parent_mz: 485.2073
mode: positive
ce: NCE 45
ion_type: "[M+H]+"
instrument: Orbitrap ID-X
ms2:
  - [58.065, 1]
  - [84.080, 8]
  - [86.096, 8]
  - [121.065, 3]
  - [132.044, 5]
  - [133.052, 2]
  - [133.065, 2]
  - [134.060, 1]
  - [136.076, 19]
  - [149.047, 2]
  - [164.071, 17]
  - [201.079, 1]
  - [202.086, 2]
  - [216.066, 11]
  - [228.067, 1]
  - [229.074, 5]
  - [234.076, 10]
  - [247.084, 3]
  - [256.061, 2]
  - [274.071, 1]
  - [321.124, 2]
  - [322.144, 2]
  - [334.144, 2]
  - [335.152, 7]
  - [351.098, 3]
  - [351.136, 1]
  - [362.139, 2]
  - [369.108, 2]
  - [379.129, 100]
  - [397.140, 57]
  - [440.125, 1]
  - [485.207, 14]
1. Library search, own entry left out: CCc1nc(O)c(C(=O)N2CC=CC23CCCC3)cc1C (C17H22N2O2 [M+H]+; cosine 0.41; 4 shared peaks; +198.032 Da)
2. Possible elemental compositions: C17H35ClF2N2O9 (+0.2 ppm), C29H28N2O5 (+0.4 ppm), C15H33F4N6O3PS (-1.7 ppm), C23H39Cl2FO3S (+4.0 ppm); 139 CHNOPSFCl formulas within 5 ppm
3. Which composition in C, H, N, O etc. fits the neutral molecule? C29H28N2O5
4. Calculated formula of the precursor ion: C29H29N2O5+
5. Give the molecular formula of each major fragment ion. 379.129 C21H19N2O5+; 216.066 C12H10NO3+; 164.071 C9H10NO2+; 136.076 C8H10NO+; 132.044 C8H6NO+
6. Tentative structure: CCOc1ccc2c(c1)c(=O)c(C(=O)c1ccc(CC)cc1)cn2CC(=O)Nc1ccccc1OC
